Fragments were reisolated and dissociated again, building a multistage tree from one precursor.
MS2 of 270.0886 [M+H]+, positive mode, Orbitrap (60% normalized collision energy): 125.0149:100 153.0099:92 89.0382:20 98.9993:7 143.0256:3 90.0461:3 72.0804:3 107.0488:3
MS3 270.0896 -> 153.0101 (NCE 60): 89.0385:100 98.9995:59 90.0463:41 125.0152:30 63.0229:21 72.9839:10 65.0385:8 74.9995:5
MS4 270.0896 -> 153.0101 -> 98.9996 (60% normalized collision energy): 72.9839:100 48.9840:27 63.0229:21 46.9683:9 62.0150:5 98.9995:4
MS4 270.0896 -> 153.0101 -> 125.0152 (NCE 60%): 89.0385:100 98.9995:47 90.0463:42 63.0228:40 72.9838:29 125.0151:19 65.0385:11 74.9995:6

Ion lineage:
C13H17ClNO3+ -(C5H11NO2)-> C8H6ClO+ -(C3H2O)-> C5H4Cl+
C13H17ClNO3+ -(C5H11NO2)-> C8H6ClO+ -(CO)-> C7H6Cl+
1. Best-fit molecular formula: C13H16ClNO3
2. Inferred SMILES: c1(C(=O)N(C)C(CC)C(=O)O)ccc(C)cc1Cl
3. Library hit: 2-[1-(2-chloro-4-methylphenyl)-N-methylformamido]butanoic acid
